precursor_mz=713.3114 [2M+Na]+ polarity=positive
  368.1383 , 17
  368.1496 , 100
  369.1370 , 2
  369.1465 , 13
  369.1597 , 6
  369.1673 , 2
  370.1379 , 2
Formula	C17H20FN5O2
Precursor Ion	C34H40F2N10NaO4+
Instrument	Bruker timsTOF Pro 2
Collision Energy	stepped 20/40/60 eV
Ccs	269.1
